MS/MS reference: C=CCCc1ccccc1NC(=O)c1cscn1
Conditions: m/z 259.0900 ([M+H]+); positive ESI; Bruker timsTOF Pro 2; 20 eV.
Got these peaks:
DOMINANT: [111.985 [C4H2NOS+] 205.044 [C10H9N2OS+] 217.043 [C11H9N2OS+] 259.091 [C14H15N2OS+]]
INTERMEDIATE: [187.033 [C10H7N2S+] 241.080 [C14H13N2S+]]
MINOR: [98.006 146.097 [C10H12N+] 201.047 [C11H9N2S+]]
CCS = 155.0
